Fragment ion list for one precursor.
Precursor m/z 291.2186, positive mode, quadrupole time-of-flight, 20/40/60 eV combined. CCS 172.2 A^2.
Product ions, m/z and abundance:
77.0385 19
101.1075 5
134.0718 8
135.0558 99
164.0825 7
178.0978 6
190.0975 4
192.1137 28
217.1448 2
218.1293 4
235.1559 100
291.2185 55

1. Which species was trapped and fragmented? [M+H]+
2. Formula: C16H26N4O
3. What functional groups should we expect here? amide, tertiary amine, pyrazole
4. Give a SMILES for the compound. CC(C)(C)N1CCCN(C(=O)c2cc(C3CC3)[nH]n2)CC1
